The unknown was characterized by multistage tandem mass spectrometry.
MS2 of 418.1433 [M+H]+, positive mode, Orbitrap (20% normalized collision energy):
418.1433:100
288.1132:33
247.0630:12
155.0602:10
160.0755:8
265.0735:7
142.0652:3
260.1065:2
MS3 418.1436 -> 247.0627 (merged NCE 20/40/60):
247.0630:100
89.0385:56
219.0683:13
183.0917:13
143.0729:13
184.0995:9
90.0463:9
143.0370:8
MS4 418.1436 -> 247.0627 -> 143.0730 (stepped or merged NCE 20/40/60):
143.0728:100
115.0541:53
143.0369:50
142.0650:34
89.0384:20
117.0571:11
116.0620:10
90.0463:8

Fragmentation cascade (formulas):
C23H21ClN5O+ -(C10H9N3)-> C13H12ClN2O+
{"formula": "C23H20ClN5O", "smiles": "c1ccc(Cn2nc(C)c(Cl)c2C)cc1C(=O)NN=Cc1cccc2cccnc12", "name": "3-[(4-chloro-3,5-dimethyl-1H-pyrazol-1-yl)methyl]-N'-(8-quinolinylmethylene)benzohydrazide"}
